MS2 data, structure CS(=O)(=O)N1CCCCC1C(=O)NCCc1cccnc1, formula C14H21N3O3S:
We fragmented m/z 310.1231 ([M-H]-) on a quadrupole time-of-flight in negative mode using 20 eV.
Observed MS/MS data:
**+++ (above 30% of base peak)** 78.9857 [CH3O2S-] 232.1458 [C13H18N3O-]
**++ (5-30%)** 63.9623 [O2S-] 310.1211 [C14H20N3O3S-]
Collision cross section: 171.8
